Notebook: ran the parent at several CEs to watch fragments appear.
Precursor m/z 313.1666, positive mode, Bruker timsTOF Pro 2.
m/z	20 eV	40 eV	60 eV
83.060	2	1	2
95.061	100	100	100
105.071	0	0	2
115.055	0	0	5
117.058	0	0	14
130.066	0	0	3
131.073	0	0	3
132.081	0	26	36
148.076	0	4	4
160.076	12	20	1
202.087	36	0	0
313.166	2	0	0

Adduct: [M+H]+
Fragments: 202.087 C12H12NO2+; 160.076 C10H10NO+; 132.081 C9H10N+; 117.058 C8H7N+; 95.061 C5H7N2+
Formula: C17H20N4O2
Smiles: Cn1cc(CNC(=O)CCN2C(=O)CCc3ccccc32)cn1
